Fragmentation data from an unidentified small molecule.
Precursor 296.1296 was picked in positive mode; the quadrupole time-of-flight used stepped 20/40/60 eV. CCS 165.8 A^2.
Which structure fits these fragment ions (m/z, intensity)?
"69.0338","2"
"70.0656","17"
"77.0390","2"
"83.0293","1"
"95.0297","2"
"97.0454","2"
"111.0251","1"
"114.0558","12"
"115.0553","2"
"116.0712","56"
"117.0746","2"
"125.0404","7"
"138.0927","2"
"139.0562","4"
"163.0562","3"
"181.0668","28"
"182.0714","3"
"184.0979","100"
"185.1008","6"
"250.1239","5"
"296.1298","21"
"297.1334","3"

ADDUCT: [M+H]+
FORMULA: C15H18FNO4
SMILES: O=C(O)C1CCCN1C(=O)CCCOc1ccccc1F
